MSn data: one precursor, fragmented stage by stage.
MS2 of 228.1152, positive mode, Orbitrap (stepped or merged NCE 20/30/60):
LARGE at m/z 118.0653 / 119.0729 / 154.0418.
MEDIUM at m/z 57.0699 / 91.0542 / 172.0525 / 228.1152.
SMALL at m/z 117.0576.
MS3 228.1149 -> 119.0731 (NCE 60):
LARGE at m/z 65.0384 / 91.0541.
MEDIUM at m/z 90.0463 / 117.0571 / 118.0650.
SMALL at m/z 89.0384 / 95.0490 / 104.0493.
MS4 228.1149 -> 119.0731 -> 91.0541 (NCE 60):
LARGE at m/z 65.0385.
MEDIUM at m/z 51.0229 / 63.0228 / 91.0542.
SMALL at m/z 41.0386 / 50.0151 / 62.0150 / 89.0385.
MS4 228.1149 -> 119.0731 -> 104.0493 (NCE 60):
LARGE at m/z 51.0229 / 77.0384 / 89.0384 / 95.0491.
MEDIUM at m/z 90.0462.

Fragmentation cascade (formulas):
C12H19ClNO+ -(C4H10ClO)-> C8H9N+ -(CH2N)-> C7H7+
C12H19ClNO+ -(C4H10ClO)-> C8H9N+ -(CH3)-> C7H6N+
Precursor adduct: [M+H]+
Molecular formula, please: C12H18ClNO
What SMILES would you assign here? CC(C)(C)NCC(O)c1ccccc1Cl
Name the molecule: 2-(tert-butylamino)-1-(2-chlorophenyl)ethanol
